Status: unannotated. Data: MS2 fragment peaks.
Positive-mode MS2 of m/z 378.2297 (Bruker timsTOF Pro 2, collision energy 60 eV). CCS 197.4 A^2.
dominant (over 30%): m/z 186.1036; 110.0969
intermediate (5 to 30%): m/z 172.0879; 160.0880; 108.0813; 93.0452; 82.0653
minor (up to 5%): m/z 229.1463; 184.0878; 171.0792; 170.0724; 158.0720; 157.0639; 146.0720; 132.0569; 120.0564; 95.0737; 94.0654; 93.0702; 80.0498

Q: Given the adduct [M+H]+, what is the neutral mass? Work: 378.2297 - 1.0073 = 377.2224 Da.
For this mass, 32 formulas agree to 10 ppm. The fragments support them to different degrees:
C19H28FN5O2 -0.7 ppm, 100%
C20H32N3O2P -2.1 ppm, 100%
C22H27N5O +2.3 ppm, 100%
Result: C22H27N5O (+2.3 ppm, RDBE 12). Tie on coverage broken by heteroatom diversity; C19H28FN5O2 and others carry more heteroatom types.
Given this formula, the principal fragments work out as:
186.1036 C11H12N3+, loss of C11H16N2O
172.0879 C10H10N3+, loss of C12H18N2O
160.0880 C9H10N3+, loss of C13H18N2O
110.0969 C7H12N+, loss of C15H16N4O
93.0452 C5H5N2+, loss of C17H23N3O
The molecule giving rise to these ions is Cc1ccc(NC(=O)C(C)N2CCC(c3nnc4ccccn34)CC2)c(C)c1 (C22H27N5O).
Stereoisomers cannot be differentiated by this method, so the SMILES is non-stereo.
